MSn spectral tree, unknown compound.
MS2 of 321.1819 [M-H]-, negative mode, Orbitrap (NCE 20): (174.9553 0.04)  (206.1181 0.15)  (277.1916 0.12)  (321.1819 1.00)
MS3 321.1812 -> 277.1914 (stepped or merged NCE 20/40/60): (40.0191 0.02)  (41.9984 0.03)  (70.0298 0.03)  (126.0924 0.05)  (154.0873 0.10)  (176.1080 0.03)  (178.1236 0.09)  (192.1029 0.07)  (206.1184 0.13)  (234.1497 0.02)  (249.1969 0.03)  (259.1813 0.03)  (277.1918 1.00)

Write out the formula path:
C17H25N2O4- -(CO2)-> C16H25N2O2-
- Proposed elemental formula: C17H26N2O4
- Give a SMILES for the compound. CCCC(C(=O)O)N1C(=O)C2CC3CCCCC3N2C(=O)C1C
- What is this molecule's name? Perindoprilat Lactam A
